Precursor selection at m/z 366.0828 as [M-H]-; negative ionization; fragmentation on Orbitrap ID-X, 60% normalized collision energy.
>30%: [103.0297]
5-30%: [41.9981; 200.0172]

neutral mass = 367.0903
formula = C18H14FN5OS
fragments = 200.0172 C11H6NOS-, 103.0297 C6H3N2-, 41.9981 CNO-
rdbe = 14
name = Atabecestat
smiles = CC1(c2cc(NC(=O)c3ccc(C#N)cn3)ccc2F)C=CSC(N)=N1
